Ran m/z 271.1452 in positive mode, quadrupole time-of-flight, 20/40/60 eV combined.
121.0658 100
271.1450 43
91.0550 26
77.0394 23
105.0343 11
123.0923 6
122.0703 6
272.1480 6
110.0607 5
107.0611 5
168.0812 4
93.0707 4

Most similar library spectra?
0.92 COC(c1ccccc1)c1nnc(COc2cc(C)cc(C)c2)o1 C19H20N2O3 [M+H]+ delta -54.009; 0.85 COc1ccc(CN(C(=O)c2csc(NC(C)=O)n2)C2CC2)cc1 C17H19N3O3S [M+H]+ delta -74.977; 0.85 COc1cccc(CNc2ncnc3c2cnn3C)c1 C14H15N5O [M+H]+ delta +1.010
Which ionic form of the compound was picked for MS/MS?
[M+H]+
From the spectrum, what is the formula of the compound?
C16H18N2O2
Telltale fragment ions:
91.0550 = benzyl/tropylium, 77.0394 = phenyl
Double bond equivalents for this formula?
9
Structure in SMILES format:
CCN(C(=O)C(OC)c1ccccc1)c1cccnc1
